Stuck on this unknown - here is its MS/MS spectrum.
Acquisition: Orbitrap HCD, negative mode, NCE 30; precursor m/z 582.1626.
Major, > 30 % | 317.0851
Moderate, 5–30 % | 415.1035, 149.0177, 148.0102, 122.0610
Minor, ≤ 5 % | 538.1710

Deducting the [M-H]- adduct from the precursor gives 582.1626 + 1.0073 = 583.1699 Da.
Of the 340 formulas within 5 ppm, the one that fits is C31H29N5O3S2 (-2.2 ppm, RDBE 20).
What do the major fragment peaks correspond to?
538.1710 C30H28N5OS2-, loss of carbon dioxide (CO2)
149.0177 C7H5N2S-, loss of C24H23N3O3S
148.0102 C7H4N2S-, loss of C24H24N3O3S
122.0610 C7H8NO-, loss of C24H20N4O2S2
Compound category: Benzenoids > Tetralins
ID: NCc1ccc(OCCCc2sc(-c3ccc4c(c3)C(=NNc3nc5ccccc5s3)CCC4)nc2C(=O)O)cc1  FORMULA: C31H29N5O3S2
